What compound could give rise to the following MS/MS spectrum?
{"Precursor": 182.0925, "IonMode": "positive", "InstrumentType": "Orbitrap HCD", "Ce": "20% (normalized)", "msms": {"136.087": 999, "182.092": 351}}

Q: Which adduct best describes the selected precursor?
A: [M+H]+
Q: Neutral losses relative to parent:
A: CH2O2 (formic acid (or H2O + CO)) to 136.087
Q: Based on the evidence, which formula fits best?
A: C8H11N3O2
Q: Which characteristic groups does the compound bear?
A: carboxylic acid, pyrimidine
Q: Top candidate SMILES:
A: Cc1cc(C)nc(NCC(=O)O)n1
